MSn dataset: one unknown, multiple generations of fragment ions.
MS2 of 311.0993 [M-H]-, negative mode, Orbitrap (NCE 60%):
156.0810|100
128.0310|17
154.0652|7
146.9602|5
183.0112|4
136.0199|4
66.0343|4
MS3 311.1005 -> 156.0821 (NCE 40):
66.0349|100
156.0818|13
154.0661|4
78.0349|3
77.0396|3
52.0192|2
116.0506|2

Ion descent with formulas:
C18H13F2N2O- -(C7H3F2NO)-> C11H10N-
Question: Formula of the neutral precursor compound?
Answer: C18H14F2N2O
Question: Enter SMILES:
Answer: O=C(Nc1cc(F)ccc1F)C(c1ccccc1)n1cccc1
